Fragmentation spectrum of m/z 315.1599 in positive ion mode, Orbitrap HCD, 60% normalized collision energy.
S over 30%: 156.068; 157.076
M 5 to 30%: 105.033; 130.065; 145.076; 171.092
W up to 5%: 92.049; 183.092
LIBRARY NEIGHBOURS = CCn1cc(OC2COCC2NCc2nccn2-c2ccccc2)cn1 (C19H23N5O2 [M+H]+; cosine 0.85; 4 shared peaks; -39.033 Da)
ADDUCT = [M+H]+
FORMULA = C20H18N4
FRAGMENTS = 171.092 C11H11N2+, 157.076 C10H9N2+, 156.068 C10H8N2+, 145.076 C9H9N2+, 130.065 C9H8N+
RDBE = 14
GROUPS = benzene ring, pyridine, imidazole
SMILES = Cc1nc2ccccc2n1C1CN(c2ccnc3ccccc23)C1
